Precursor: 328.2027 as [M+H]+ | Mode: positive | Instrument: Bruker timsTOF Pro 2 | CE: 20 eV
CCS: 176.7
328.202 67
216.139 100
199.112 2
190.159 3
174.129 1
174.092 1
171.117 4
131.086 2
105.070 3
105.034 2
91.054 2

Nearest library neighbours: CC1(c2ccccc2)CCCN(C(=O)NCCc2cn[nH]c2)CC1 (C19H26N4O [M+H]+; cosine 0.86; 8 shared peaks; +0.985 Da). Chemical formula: C19H25N3O2. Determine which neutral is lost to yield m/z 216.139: C5H8N2O. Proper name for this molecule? N-(3,5-dimethyl-1,2-oxazol-4-yl)-4-methyl-4-phenylazepane-1-carboxamide. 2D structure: Cc1noc(C)c1NC(=O)N1CCCC(C)(c2ccccc2)CC1.
